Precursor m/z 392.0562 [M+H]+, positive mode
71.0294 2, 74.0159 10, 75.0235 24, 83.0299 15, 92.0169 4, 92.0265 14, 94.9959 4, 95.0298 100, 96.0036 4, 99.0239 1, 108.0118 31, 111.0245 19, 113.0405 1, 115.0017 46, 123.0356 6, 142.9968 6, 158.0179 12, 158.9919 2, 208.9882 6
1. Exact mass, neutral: 391.0483
2. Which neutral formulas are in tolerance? C11H16F3N3O5S2 (+1.5 ppm), C15H16F2NO5PS (+8.8 ppm), C14H16ClF5NO2P (-9.7 ppm); 193 CHNOPSFCl formulas within 10 ppm
3. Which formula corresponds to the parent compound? C11H16F3N3O5S2
4. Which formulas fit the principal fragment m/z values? 108.0118 C2H6NO2S+, 92.0169 C2H6NOS+
5. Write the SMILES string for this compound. CN(C)S(=O)(=O)NCCNS(=O)(=O)c1ccccc1OC(F)(F)F
6. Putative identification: dimethyl({2-[2-(trifluoromethoxy)benzenesulfonamido]ethyl}sulfamoyl)amine
7. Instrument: Bruker timsTOF Pro 2
8. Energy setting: 60 eV
9. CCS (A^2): 172.9
